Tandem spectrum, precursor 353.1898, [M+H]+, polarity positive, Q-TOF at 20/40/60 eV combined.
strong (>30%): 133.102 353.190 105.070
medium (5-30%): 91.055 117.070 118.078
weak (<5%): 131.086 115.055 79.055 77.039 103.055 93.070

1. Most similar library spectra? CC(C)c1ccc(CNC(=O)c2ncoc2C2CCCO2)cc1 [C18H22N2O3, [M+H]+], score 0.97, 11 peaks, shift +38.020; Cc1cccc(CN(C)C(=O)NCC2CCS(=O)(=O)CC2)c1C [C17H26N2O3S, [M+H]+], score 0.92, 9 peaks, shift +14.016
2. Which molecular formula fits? C18H28N2O3S
3. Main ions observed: 133.102 C10H13+; 105.070 C8H9+; 91.055 C7H7+
4. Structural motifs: sulfone, alcohol, tertiary amine, benzene ring, piperazine
5. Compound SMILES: CC(C)c1ccc(CN2CCN(C3CS(=O)(=O)CC3O)CC2)cc1
